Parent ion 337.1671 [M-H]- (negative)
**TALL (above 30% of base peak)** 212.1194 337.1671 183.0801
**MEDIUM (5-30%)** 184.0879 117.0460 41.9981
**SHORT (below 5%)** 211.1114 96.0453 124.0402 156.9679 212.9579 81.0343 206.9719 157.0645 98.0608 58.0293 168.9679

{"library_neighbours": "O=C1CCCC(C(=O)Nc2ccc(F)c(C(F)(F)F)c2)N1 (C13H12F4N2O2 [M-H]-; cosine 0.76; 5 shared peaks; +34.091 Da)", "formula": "C19H22N4O2", "precursor_ion": "C19H21N4O2-", "smiles": "O=C1CCCC(C(=O)Nc2ccc(-c3ncc4n3CCCC4)cc2)N1", "instrument": "Orbitrap ID-X, MSn scans merged into one pseudo-MS2", "collision_energy": "merged NCE 20/40/45/60"}
